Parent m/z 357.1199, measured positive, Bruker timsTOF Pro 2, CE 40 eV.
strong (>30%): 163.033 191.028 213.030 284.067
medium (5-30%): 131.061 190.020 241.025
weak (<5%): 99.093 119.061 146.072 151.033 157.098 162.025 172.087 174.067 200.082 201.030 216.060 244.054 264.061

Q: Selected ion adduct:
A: [M+H]+
Q: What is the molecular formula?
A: C15H18F2N4O2S
Q: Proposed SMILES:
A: c1ccc2nc(SC(F)F)n(CC(=O)NC(C)C(=O)NCC)c2c1
